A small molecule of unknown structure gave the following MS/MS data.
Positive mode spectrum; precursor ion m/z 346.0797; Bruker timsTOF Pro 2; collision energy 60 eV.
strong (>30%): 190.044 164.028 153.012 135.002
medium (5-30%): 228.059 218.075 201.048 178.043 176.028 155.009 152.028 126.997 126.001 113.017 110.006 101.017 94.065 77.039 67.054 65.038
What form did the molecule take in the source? [M+H]+
How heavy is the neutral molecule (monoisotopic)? 345.0718
Which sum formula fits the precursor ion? C15H16N5OS2+
Peak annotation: 190.044 C9H8N3S+; 164.028 C7H6N3S+; 153.012 C6H5N2OS+; 135.002 C6H3N2S+; 67.054 C5H7+
Assignment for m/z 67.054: C5H7+
Seeing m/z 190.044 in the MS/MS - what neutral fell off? C6H8N2OS
What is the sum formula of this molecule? C15H15N5OS2
What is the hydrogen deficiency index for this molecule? 11
Substructures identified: amide; piperidine; thiophene; thiazole; pyrimidine
Give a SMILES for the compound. O=C(Nc1nccs1)C1CCCN(c2ncnc3sccc23)C1
